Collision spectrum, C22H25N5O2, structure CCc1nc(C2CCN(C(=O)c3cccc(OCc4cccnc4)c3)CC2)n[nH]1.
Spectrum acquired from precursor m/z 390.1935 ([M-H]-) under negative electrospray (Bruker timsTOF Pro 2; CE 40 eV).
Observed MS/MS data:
peakList = {92.027: (0.11, "C4H2N3-"), 122.074: (0.04, "C6H8N3-"), 148.040: (0.03, "C8H6NO2-"), 148.088: (0.05, "C8H10N3-"), 150.103: (0.18, "C8H12N3-"), 177.115: (1.00, "C9H13N4-"), 297.137: (0.89, "C16H17N4O2-"), 390.194: (0.12, "C22H24N5O2-")}
